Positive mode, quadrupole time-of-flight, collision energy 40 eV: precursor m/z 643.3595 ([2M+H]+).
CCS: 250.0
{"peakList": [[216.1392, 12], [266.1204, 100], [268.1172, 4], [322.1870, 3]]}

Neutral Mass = 321.1763
Precursor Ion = C36H55N2O4S2+
Fragments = 266.1204 C14H20NO2S+, 216.1392 C14H18NO+
Formula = C18H27NO2S
Rdbe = 6
Groups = amide; benzene ring
Smiles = CC(C)(C)S(=O)Cc1cccc(NC(=O)C2CCCCC2)c1
